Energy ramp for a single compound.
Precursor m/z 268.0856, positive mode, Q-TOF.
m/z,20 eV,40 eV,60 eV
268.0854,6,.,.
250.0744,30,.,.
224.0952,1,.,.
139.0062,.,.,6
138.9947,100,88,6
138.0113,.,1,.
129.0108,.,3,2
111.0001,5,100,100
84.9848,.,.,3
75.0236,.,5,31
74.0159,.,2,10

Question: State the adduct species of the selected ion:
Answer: [M+H]+
Question: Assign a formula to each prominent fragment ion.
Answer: 250.0744 C12H13ClN3O+; 111.0001 C6H4Cl+; 75.0236 C6H3+
Question: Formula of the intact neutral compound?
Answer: C12H14ClN3O2
Question: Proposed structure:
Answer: CC(CO)N(C)c1nnc(-c2cccc(Cl)c2)o1
